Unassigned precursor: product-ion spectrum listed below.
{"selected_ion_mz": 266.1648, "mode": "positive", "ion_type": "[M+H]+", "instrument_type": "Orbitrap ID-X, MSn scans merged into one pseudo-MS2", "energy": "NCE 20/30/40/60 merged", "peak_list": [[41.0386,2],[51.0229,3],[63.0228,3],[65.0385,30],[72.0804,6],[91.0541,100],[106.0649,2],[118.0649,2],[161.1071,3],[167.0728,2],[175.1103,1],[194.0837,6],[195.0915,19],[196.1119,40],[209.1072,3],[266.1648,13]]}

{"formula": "C17H19N3", "name": "antazoline", "smiles": "c1ccc(CN(CC2=NCCN2)c2ccccc2)cc1"}
